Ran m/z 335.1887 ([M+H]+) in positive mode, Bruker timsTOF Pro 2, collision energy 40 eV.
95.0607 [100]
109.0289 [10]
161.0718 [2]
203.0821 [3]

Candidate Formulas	C15H28FN2O3P (-2.2 ppm), C17H23FN4O2 (+2.8 ppm), C14H27FN4O2S (-7.3 ppm); 30 CHNOPSFCl formulas within 10 ppm
Formula	C17H23FN4O2
Precursor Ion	C17H24FN4O2+
Fragments	109.0289 C6H5O2+; 95.0607 C5H7N2+
Rdbe	8
Groups	amide, tertiary amine, pyrrolidine, furan, pyrazole
Smiles	Cc1occc1C(=O)N(C)CC1CC(F)CN1Cc1ccnn1C
